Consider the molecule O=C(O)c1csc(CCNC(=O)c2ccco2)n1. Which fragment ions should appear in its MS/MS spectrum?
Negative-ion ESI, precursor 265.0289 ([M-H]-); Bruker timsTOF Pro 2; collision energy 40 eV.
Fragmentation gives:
abundant [above 30% of base peak]: 134.025
less abundant [5-30%]: 65.998; 110.024
low abundance [below 5%]: 67.018; 136.040
Collision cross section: 179.1
